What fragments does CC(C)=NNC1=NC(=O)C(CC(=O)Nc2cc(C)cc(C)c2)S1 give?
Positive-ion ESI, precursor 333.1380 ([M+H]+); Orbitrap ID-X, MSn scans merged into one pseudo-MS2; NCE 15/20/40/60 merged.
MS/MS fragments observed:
+++, > 30 % | 56.0493 [C3H6N+]; 184.0539 [C7H10N3OS+]; 212.0488 [C8H10N3O2S+]; 333.1374 [C16H21N4O2S+]
++, 5–30 % | 58.0650 [C3H8N+]; 58.9948 [C2H3S+]; 86.9897 [C3H3OS+]; 98.0711 [C4H8N3+]; 115.0323 [C4H7N2S+]; 132.0588 [C4H10N3S+]; 170.0383 [C6H8N3OS+]; 202.0862 [C12H12NO2+]
